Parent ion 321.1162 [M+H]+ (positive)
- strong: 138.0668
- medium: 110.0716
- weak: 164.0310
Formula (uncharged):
C15H14F2N4O2
For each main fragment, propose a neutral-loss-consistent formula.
164.0310 C9H4F2N+; 110.0716 C5H8N3+
What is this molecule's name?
2-(4,6-difluoro-2,3-dihydro-1H-indol-1-yl)-N-(1,5-dimethyl-1H-pyrazol-3-yl)-2-oxoacetamide
Connectivity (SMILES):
Cc1cc(NC(=O)C(=O)N2CCc3c(F)cc(F)cc32)nn1C
MS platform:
Bruker timsTOF Pro 2
Energy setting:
40 eV
CCS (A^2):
175.9
